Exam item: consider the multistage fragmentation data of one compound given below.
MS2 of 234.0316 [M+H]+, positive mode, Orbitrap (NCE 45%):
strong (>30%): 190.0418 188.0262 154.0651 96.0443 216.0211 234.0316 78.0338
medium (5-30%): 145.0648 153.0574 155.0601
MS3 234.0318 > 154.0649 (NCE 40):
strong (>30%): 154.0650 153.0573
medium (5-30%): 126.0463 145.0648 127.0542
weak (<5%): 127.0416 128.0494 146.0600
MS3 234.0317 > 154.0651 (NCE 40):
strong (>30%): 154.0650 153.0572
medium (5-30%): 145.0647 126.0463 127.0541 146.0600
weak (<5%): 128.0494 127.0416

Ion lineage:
C12H9ClNO2+ -(CHClO2)-> C11H8N+
C12H9ClNO2+ -(CHClO2)-> C11H8N+
{"formula": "C12H8ClNO2", "smiles": "O=C(O)c1cc(-c2ccccn2)ccc1Cl"}
